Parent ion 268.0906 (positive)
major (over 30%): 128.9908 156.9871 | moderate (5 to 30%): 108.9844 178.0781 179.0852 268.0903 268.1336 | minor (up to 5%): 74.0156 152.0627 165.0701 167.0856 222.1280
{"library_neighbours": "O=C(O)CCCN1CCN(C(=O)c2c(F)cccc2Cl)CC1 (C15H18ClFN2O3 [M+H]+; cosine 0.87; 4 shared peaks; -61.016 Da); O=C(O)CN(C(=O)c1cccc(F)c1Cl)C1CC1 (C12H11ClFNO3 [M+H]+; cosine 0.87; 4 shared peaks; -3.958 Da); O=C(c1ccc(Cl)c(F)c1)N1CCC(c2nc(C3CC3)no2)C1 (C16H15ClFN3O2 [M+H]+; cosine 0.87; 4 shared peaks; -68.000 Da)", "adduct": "[M+H-H2O]+", "formula": "C14H17ClFNO2", "fragments": "156.9871 C7H3ClFO+, 128.9908 C6H3ClF+, 108.9844 C6H2Cl+", "rdbe": "6", "smiles": "N1(C(=O)c2ccc(F)c(Cl)c2)CCCC1C(C)(C)O", "instrument": "Bruker timsTOF Pro 2", "collision_energy": "20/40/60 eV combined", "ccs": "162.9"}
